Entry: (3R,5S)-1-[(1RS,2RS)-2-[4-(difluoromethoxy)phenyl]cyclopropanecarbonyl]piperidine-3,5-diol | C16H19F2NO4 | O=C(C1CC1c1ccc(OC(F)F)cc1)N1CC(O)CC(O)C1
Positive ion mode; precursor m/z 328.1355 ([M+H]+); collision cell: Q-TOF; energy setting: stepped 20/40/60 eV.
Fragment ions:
strong (>30%): 100.0763 [C5H10NO+] 115.0549 118.0870 [C5H12NO2+] 133.0655 143.0498 161.0606 211.0573 [C11H9F2O2+] 328.1363 [C16H20F2NO4+]
medium (5-30%): 82.0660 [C5H8N+] 105.0707 135.0611 171.0453 183.0627 [C10H9F2O+] 191.0514 193.0465 [C11H7F2O+] 310.1254 [C16H18F2NO3+]
Ion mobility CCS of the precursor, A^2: 173.4
